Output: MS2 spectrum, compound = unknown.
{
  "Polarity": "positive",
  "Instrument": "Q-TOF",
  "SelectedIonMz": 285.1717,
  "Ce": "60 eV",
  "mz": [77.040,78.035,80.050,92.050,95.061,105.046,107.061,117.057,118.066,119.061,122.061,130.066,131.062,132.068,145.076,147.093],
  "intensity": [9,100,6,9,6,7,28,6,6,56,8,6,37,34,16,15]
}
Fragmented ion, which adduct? [M+H]+. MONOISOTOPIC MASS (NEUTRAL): 284.1637. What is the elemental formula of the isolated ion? C16H21N4O+. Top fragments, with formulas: 131.062 C8H7N2+, 119.061 C7H7N2+, 78.035 C5H4N+. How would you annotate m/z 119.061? C7H7N2+. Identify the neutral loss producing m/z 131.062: C8H14N2O. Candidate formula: C16H20N4O. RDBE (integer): 9. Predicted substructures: methoxy; secondary amine; aniline nitrogen; pyridine; pyrrolidine. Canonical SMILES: COc1cccc(CNC2CCN(c3ccccn3)C2)n1.
